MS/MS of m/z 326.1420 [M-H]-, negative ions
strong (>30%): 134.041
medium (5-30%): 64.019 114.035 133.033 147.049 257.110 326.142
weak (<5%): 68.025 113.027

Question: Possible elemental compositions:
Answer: C9H19F6N5O (-0.3 ppm), C17H18FN5O (-0.8 ppm), C14H19F2N5O2 (-4.3 ppm); 19 CHNOPSFCl formulas within 5 ppm
Question: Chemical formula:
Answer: C17H18FN5O
Question: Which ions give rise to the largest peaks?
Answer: 257.110 C15H14FN2O-, 134.041 C8H5FN-, 133.033 C8H4FN-, 114.035 C8H4N-, 68.025 C2H2N3-, 64.019 C4H2N-
Question: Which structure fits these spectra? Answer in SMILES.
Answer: O=C(c1cc2cc(F)ccc2[nH]1)N1CCCC(Cn2ccnn2)C1
Question: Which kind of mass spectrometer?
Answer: Orbitrap ID-X, MSn scans merged into one pseudo-MS2
Question: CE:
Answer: NCE 20/40/45/60 merged
